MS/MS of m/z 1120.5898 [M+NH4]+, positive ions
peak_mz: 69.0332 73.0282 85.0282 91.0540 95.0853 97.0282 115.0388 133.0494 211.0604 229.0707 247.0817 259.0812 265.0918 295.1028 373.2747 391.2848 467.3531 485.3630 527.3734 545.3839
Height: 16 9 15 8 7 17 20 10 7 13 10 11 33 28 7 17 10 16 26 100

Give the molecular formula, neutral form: C54H86O23
Main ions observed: 545.3839 C33H53O6+; 295.1028 C11H19O9+; 265.0918 C10H17O8+
State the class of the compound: Triterpenoids
Annotated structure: C=C(C)C(C)C1OC23CC4(CO2)C(CCC2C5(C)CCC(OC6OCC(O)C(OC7OC(CO)C(O)C(OC8OCC(O)C(O)C8O)C7O)C6OC6OC(CO)C(O)C6O)C(C)(C)C5CCC24C)C3C(C)(O)C1OC(C)=O
Instrument: Orbitrap ID-X, MSn scans merged into one pseudo-MS2
CE: NCE 15/20/40/60 merged
